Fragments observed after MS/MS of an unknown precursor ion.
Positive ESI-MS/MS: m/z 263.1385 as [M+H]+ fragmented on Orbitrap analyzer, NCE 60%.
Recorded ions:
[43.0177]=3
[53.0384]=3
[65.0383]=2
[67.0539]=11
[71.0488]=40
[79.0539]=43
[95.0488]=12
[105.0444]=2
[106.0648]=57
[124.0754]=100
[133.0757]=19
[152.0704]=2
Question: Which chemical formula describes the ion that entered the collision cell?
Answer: C14H19N2O3+
Question: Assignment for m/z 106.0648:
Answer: C7H8N+
Question: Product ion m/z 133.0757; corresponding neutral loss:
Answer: C6H10O3
Question: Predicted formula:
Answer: C14H18N2O3
Question: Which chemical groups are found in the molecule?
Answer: carboxylic acid; amide; pyridine
Question: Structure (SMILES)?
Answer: Cc1cc(C)nc(C(=O)NC2CC(CC(=O)O)C2)c1
Question: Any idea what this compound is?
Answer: 2-[3-(4,6-dimethylpyridine-2-amido)cyclobutyl]acetic acid
